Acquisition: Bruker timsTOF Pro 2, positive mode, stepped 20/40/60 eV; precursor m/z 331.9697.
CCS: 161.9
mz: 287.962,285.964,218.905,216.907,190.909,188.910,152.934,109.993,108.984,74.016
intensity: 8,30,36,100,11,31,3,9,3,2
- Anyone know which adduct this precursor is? [M+H]+
- Enter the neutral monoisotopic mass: 330.9611
- Write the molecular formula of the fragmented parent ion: C12H12BrClNO3+
- Assign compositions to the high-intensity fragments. 285.964 C11H10BrClNO+; 216.907 C7H3BrClO+; 188.910 C6H3BrCl+; 109.993 C6H3Cl+; 108.984 C6H2Cl+
- What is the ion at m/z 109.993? C6H3Cl+
- Neutral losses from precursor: CH2O2 (formic acid (or H2O + CO)) to 285.964
- Suggest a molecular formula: C12H11BrClNO3
- Sum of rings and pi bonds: 7
- What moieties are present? carboxylic acid; amide; benzene ring; aryl chloride; aryl bromide
- Best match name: 1-(5-bromo-2-chlorobenzamido)cyclobutane-1-carboxylic acid
- What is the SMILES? O=C(NC1(C(=O)O)CCC1)c1cc(Br)ccc1Cl
